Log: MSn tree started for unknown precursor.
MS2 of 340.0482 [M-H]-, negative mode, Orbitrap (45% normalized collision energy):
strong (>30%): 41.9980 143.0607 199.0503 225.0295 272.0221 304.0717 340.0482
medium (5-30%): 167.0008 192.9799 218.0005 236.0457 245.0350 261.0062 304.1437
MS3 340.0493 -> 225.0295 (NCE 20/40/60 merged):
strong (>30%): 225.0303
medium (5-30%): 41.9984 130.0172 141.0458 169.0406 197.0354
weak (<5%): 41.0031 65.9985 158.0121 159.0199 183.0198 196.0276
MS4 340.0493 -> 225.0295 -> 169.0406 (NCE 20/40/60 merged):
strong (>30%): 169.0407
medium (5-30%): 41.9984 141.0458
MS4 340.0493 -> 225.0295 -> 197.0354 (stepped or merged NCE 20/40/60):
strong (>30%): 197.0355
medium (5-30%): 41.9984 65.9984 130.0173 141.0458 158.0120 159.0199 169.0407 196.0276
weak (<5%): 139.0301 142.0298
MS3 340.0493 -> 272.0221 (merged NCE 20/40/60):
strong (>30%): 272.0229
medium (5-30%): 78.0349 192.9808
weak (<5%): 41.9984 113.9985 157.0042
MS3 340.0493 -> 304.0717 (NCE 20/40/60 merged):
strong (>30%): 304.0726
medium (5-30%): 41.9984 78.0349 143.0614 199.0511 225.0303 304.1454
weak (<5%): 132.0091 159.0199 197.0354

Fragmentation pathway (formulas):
C17H11ClN3O3- -(C5H6ClN)-> C12H5N2O3- -(C2O2)-> C10H5N2O-
C17H11ClN3O3- -(C5H6ClN)-> C12H5N2O3- -(CO)-> C11H5N2O2-
C17H11ClN3O3- -(C4H4O)-> C13H7ClN3O2-
C17H11ClN3O3- -(ClH)-> C17H10N3O3-
Q: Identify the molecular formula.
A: C17H12ClN3O3
Q: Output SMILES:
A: O=C(Nc1ccc(NC(=O)c2ccco2)c(Cl)c1)c1cccnc1
Q: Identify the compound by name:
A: N-[3-chloro-4-(2-furoylamino)phenyl]nicotinamide
